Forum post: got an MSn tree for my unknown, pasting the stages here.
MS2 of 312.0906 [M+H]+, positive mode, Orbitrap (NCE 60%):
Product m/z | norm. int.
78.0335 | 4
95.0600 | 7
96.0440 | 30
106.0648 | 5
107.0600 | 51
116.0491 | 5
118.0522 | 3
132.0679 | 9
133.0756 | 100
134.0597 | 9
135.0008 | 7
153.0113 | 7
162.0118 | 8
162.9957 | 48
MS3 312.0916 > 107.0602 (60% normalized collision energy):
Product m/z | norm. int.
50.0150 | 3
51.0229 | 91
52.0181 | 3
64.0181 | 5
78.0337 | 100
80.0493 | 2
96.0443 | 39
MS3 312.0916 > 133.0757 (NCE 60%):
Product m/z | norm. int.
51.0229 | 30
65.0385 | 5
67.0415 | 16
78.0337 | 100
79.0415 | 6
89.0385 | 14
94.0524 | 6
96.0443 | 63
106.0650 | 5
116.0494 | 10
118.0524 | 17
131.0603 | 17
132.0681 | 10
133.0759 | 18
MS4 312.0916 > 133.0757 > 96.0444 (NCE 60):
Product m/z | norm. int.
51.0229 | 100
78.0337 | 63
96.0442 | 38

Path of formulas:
C15H14N5OS+ -(C9H7N3OS)-> C6H7N2+
C15H14N5OS+ -(C7H5N3OS)-> C8H9N2+
1. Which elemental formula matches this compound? C15H13N5OS
2. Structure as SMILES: O=C(NC1CN(c2ccccn2)C1)c1ccc2nsnc2c1
